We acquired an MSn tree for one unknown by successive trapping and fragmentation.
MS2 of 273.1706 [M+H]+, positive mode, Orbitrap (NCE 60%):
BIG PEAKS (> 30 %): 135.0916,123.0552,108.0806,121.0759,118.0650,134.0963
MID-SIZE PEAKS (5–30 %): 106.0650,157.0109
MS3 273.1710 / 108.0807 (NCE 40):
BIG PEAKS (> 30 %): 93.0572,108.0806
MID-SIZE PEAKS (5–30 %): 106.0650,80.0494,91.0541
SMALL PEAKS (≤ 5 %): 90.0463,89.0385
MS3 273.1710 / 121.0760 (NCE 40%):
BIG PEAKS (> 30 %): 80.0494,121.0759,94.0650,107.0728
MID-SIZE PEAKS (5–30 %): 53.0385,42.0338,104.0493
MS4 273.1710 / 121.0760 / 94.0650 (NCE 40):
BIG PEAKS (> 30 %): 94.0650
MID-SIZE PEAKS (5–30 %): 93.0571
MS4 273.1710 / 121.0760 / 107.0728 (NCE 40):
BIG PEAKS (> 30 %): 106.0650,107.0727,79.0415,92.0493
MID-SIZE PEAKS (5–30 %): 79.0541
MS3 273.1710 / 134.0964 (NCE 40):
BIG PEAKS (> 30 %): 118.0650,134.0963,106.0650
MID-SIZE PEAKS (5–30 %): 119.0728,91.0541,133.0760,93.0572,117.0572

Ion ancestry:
C15H21N4O+, minus C8H11N3O gives C7H10N+
C15H21N4O+, minus C8H12N2O gives C7H9N2+, minus CHN gives C6H8N+
C15H21N4O+, minus C8H12N2O gives C7H9N2+, minus N gives C7H9N+
C15H21N4O+, minus C6H9N3O gives C9H12N+
Q: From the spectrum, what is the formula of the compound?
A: C15H20N4O
Q: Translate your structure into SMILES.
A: CCc1cnccc1C(C)NC(=O)c1cc(C)nn1C
